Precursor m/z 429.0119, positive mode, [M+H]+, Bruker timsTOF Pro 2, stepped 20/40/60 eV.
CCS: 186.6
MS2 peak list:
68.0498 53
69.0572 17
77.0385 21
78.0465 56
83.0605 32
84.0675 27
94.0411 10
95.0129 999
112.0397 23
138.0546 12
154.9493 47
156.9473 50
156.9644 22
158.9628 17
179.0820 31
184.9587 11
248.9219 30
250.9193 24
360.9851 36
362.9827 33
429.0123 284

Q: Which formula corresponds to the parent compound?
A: C16H17BrN2O5S
Q: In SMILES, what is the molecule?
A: COc1ccc(Br)cc1S(=O)(=O)N1CCN(C(=O)c2ccco2)CC1
